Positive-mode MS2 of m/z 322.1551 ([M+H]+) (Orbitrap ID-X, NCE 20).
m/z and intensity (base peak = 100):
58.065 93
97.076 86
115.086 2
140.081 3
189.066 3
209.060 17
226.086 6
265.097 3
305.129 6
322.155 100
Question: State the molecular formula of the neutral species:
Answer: C19H19N3O2
Question: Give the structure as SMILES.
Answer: CNC(C)Cc1noc(-c2oc3c(ccc4ccccc43)c2C)n1
